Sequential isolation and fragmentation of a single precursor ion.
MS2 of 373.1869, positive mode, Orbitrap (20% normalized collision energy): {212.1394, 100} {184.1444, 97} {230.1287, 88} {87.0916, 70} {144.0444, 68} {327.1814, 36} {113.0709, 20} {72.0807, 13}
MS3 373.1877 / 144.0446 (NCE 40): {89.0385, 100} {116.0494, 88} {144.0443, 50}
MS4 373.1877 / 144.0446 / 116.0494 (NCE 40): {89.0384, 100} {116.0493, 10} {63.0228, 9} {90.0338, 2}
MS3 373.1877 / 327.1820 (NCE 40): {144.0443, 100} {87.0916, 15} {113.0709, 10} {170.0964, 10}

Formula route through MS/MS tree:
C19H25N4O4+, minus C10H19N3O3 gives C9H6NO+, minus CO gives C8H6N+
C19H25N4O4+, minus CH2O2 gives C18H23N4O2+
1. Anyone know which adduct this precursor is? [M+H]+
2. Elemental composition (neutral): C19H24N4O4
3. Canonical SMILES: CC(C)C(NC(=O)N1CCN(C(=O)c2cc3ccccc3[nH]2)CC1)C(=O)O
